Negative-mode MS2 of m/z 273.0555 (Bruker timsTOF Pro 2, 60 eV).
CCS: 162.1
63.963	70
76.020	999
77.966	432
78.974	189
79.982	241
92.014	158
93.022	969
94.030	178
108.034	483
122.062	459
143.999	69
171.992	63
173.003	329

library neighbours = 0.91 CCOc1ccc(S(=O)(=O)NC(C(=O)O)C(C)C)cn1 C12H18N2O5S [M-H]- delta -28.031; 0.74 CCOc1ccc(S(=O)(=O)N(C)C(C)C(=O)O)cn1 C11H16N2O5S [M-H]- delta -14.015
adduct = [M-H]-
neutral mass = 274.0623
candidate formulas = C10H14N2O5S (+1.6 ppm), C8H16F2N2O2S2 (+2.4 ppm), C13H19ClS2 (+4.0 ppm), C11H7FN6O2 (+4.8 ppm), C8H17ClFN2O3P (-7.9 ppm); 47 CHNOPSFCl formulas within 10 ppm
formula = C10H14N2O5S
fragments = 122.062 C7H8NO-; 93.022 C5H3NO-; 76.020 C5H2N-
name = (2S)-2-(6-ethoxypyridine-3-sulfonamido)propanoic acid
smiles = CCOc1ccc(S(=O)(=O)NC(C)C(=O)O)cn1
